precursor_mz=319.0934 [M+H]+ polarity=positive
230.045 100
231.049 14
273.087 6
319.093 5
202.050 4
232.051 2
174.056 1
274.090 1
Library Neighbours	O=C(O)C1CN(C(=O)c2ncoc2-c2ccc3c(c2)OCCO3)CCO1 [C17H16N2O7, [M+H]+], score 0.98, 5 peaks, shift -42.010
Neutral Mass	318.0852
Formula	C15H14N2O6
Fragments	273.087 C14H13N2O4+; 230.045 C12H8NO4+; 202.050 C11H8NO3+
Smiles	CC(NC(=O)c1ncoc1-c1ccc2c(c1)OCCO2)C(=O)O
Name	(2R)-2-{[5-(2,3-dihydro-1,4-benzodioxin-6-yl)-1,3-oxazol-4-yl]formamido}propanoic acid
Instrument	Bruker timsTOF Pro 2
Collision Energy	20 eV
Ccs	168.3
